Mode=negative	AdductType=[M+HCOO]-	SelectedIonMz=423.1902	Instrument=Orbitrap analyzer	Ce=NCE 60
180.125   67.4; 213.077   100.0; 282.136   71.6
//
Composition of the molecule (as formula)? C19H22N8O
Calculated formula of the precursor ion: C20H23N8O3-
